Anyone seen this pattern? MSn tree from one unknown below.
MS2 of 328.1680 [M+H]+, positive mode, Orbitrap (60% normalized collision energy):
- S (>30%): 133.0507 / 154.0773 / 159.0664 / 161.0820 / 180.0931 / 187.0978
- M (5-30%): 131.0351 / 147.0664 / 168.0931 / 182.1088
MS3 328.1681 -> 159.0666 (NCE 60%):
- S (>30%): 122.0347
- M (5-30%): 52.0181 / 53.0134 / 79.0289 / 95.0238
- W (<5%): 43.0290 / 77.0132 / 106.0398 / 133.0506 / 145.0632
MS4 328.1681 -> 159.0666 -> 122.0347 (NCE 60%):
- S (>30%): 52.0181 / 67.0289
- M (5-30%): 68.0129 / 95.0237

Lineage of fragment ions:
C16H19FN7+ -(C8H12FN3)-> C8H7N4+
Assigned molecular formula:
C16H18FN7
Proposed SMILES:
CCc1ncnc(N2CCCN(c3nccc(C#N)n3)CC2)c1F
